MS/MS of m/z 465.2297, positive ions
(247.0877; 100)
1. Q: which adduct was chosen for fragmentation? [M+H]+
2. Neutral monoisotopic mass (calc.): 464.2212
3. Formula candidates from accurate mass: C29H28N4O2 (+2.6 ppm), C26H32N4O2S (-4.7 ppm), C15H37N4O10P (-5.0 ppm), C15H33N10O3PS (+6.2 ppm); 188 CHNOPSFCl formulas within 10 ppm
4. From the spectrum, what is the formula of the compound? C29H28N4O2
5. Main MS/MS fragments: 247.0877 C16H11N2O+
6. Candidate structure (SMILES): O=C(NCc1ccccc1)C1CCN(C(=O)c2cn(-c3ccccc3)nc2-c2ccccc2)CC1
7. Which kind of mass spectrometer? Bruker timsTOF Pro 2
8. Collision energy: 40 eV
9. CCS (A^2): 212.8
